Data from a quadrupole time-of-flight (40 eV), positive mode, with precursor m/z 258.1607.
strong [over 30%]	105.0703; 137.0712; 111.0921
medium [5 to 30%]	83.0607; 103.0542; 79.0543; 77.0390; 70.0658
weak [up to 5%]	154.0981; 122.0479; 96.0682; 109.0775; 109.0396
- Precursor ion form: [M+H]+
- Neutral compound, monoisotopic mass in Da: 257.1528
- What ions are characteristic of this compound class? 77.0390 = phenyl
- Proposed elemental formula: C15H19N3O
- rdbe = 8
- Output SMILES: O=C(NC(C)c1ccccc1)c1cnn(C)c1CC
